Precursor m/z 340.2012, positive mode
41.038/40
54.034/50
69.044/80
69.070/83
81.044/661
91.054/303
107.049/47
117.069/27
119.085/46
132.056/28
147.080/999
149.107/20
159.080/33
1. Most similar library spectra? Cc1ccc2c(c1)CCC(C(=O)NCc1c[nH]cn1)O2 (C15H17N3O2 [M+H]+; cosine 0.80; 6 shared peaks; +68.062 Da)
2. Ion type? [M+H]+
3. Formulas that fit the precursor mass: C15H25F4N3O (+1.6 ppm), C20H25N3O2 (-2.2 ppm), C11H27FN7O2P (-2.5 ppm), C13H30FN5S2 (+3.7 ppm), C13H30N3O5P (+4.8 ppm); 15 CHNOPSFCl formulas within 5 ppm
4. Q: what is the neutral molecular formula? C20H25N3O2
5. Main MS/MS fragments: 147.080 C10H11O+; 91.054 C7H7+; 81.044 C4H5N2+; 69.070 C5H9+; 69.044 C3H5N2+
6. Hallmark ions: 91.054 = benzyl/tropylium
7. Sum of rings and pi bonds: 10
8. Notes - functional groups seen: amide; methoxy; benzene ring; pyrazole
9. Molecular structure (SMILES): COc1cccc2c1C(C(=O)NCc1cnn(CC3CCC3)c1)CC2
10. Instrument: Orbitrap ID-X
11. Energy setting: 60% (normalized)
